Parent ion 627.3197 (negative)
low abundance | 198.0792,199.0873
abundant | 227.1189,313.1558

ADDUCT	[2M-H]-
FORMULA	C18H22N2O3
FRAGMENTS	313.1558 C18H21N2O3-; 227.1189 C14H15N2O-
SMILES	CCn1cc(C(=O)N(CC(C)C(=O)O)C2CC2)c2ccccc21
INSTRUMENT	Bruker timsTOF Pro 2
COLLISION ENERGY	40 eV
CCS	237.5
